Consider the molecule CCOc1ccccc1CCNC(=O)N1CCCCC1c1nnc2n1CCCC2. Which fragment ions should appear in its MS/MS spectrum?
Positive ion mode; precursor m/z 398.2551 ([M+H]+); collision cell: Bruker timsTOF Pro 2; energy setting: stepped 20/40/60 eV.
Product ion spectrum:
Intense [over 30%] at m/z 124.0881 [C6H10N3+] / 207.1613 [C11H19N4+].
Moderate [5 to 30%] at m/z 84.0816 [C5H10N+] / 398.2562 [C22H32N5O2+].
Faint [up to 5%] at m/z 233.1407 [C12H17N4O+].
Collision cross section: 191.6
